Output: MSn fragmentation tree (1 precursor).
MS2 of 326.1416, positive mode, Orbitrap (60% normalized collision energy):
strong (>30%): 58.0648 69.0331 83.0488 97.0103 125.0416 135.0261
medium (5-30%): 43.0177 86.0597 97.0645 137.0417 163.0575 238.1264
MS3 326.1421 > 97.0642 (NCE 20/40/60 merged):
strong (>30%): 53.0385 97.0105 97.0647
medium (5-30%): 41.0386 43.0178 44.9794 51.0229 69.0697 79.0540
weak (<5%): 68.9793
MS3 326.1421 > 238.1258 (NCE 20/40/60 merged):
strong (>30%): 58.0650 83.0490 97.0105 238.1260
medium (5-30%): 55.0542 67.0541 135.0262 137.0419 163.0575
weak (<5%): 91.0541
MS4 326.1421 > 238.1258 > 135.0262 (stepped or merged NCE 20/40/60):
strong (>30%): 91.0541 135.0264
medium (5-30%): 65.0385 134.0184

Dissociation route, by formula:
C16H24NO4S+ -(C10H15NO3S)-> C6H9O+
C16H24NO4S+ -(C3H4O3)-> C13H20NOS+ -(C5H13NO)-> C8H7S+
1. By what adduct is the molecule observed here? [M+H]+
2. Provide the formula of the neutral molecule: C16H23NO4S
3. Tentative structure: C(=O)(NCC1(c2ccsc2)CCOCC1)C(C)(C)OC(C)=O
